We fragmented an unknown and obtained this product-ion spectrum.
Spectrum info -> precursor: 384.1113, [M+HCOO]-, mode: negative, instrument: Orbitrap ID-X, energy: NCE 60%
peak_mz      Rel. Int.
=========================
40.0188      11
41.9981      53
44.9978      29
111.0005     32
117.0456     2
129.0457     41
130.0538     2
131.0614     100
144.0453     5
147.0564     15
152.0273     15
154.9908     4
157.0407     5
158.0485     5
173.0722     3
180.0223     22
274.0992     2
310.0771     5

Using [M+HCOO]-, the arithmetic 384.1113 - 44.9982 gives 339.1131 Da for M.
Elemental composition C19H18ClN3O (-2.2 ppm, RDBE 12), picked from 32 formulas within 5 ppm.
Diagnostic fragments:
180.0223 C9H7ClNO-, loss of C11H12N2O2
152.0273 C8H7ClN-, loss of C12H12N2O3
131.0614 C8H7N2-, loss of C12H12ClNO3
129.0457 C8H5N2-, loss of C12H14ClNO3
111.0005 C6H4Cl-, loss of C14H15N3O3
41.9981 CNO-, loss of C19H19ClN2O2; cyanate
40.0188 C2H2N-, loss of C18H17ClN2O3
Thus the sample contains N-[1-(4-chlorophenyl)cyclobutyl]-2-{1H-pyrrolo[2,3-b]pyridin-3-yl}acetamide (C19H18ClN3O), drawn as O=C(Cc1c[nH]c2ncccc12)NC1(c2ccc(Cl)cc2)CCC1.
